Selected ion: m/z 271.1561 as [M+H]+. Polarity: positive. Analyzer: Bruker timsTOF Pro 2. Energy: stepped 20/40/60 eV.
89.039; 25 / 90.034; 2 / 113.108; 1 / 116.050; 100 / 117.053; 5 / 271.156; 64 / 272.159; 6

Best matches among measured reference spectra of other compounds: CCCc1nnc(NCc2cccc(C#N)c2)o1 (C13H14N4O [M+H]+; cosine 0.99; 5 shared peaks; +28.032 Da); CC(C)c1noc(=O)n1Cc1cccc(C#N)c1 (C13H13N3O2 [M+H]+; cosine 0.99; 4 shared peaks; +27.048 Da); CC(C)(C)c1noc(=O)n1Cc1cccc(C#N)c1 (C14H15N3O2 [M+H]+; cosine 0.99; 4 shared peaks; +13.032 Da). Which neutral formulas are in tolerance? C15H18N4O (+2.8 ppm), C13H23N2O2P (-3.3 ppm), C14H22O5 (+7.8 ppm); 16 CHNOPSFCl formulas within 10 ppm. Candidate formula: C15H18N4O. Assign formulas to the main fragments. 116.050 C8H6N+, 89.039 C7H5+. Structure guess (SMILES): CC(C)CCc1nnc(NCc2ccc(C#N)cc2)o1.
